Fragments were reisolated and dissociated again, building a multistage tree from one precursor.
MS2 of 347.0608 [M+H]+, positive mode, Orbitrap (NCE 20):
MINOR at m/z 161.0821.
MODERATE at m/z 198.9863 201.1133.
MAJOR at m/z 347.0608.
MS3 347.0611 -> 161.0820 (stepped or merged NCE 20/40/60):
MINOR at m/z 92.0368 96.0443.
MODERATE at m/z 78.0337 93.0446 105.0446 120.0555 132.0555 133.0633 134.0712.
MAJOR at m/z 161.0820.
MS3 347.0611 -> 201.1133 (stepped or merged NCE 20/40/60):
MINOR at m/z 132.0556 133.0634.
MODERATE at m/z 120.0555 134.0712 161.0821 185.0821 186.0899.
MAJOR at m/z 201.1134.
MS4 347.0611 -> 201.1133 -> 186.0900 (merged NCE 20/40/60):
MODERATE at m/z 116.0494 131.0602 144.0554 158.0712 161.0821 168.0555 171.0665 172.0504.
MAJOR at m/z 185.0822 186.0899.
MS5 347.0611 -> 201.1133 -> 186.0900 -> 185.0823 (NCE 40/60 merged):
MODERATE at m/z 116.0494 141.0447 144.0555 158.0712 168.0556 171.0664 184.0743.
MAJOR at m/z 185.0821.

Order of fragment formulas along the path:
C14H16BrN6+ -(C6H7BrN2)-> C8H9N4+
C14H16BrN6+ -(C3H3BrN2)-> C11H13N4+ -(CH3)-> C10H10N4+ -(H)-> C10H9N4+
1. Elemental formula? C14H15BrN6
2. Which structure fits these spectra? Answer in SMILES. Cn1c(N2CC(Cn3cc(Br)cn3)C2)nc2cccnc21
